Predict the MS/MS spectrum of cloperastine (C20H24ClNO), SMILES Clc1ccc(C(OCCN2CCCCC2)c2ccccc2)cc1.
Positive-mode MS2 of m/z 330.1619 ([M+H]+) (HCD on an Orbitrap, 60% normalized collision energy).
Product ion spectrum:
       m/z     height        ion
  166.0777        100    C13H10+
  165.0699         49     C13H9+
  201.0464         14  C13H10Cl+
  183.0805          3   C13H11O+
